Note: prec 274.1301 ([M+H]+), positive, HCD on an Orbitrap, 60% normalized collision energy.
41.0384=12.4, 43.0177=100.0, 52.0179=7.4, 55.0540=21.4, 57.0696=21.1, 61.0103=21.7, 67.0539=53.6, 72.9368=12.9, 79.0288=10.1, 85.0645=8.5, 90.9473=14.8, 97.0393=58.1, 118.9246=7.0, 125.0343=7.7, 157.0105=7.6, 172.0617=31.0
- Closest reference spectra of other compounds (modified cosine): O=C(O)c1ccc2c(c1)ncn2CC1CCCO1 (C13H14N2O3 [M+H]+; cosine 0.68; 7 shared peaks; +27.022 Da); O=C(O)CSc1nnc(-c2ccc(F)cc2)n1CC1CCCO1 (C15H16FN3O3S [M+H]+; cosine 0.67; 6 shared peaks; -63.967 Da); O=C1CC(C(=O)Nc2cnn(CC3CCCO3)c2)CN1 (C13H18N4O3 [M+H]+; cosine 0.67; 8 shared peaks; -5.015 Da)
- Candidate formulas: C13H15N5O2 (+0.9 ppm), C8H18F3N5S (-2.5 ppm), C8H16ClN9 (+4.0 ppm); 8 CHNOPSFCl formulas within 5 ppm
- What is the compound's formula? C13H15N5O2
- What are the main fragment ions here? 172.0617 C8H6N5+; 85.0645 C5H9O+; 79.0288 C4H3N2+; 67.0539 C5H7+; 57.0696 C4H9+; 55.0540 C4H7+; 43.0177 C2H3O+; 41.0384 C3H5+
- Count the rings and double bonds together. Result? 9
- Suggested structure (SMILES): O=C(Nc1cnn(CC2CCCO2)c1)c1cnccn1
